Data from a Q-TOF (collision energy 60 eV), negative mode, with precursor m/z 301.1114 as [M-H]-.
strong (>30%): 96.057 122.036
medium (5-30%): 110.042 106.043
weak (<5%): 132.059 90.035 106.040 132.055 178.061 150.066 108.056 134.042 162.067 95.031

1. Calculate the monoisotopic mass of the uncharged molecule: 302.1179
2. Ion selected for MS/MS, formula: C15H14FN4O2-
3. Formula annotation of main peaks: 122.036 C5H4N3O-, 110.042 C6H5FN-, 90.035 C6H4N-
4. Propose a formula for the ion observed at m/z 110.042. C6H5FN-
5. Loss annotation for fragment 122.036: C10H10FNO
6. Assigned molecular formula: C15H15FN4O2
7. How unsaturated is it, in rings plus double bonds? 10
8. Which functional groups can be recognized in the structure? amide, lactam, benzene ring, pyrazole, aryl fluoride
9. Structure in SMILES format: Cc1cc(NC(=O)C2CC(=O)N(c3ccc(F)cc3)C2)[nH]n1
